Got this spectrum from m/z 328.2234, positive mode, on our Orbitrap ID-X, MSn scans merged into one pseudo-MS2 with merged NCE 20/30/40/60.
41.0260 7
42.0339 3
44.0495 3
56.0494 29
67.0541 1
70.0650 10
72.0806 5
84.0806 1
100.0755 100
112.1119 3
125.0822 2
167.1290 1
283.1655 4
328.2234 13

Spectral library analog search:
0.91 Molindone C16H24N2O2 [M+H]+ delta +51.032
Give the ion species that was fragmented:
[M+H]+
What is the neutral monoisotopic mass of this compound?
327.2158
Candidate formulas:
C16H29N3O4 (+1.0 ppm), C14H31F2N3OS (+1.6 ppm), C11H30ClN7O2 (+3.6 ppm), C19H28F3N (-3.9 ppm), C10H30N7O3P (+4.1 ppm); 8 CHNOPSFCl formulas within 5 ppm
Elemental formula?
C16H29N3O4
Q: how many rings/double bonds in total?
4
Candidate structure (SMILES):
CC(C)CC(C(=O)O)N1CCN(C(=O)CN2CCOCC2)CC1
